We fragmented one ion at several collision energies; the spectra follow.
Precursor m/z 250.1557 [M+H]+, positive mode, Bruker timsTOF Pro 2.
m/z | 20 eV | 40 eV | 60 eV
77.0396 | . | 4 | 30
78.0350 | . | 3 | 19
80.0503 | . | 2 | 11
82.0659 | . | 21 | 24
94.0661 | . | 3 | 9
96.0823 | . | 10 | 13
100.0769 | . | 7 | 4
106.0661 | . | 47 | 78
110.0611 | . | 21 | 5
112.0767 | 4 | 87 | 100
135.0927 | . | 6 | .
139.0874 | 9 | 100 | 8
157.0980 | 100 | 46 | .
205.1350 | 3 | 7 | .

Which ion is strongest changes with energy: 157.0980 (C7H13N2O2+) at the low end, 112.0767 (C6H10NO+) at the high end.
- Identify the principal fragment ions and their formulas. 157.0980 C7H13N2O2+; 139.0874 C7H11N2O+; 112.0767 C6H10NO+; 110.0611 C6H8NO+; 106.0661 C7H8N+; 96.0823 C6H10N+; 82.0659 C5H8N+; 80.0503 C5H6N+
- Determine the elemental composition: C13H19N3O2
- Assigned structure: NC(=O)C1(O)CCCN(CCc2ccncc2)C1
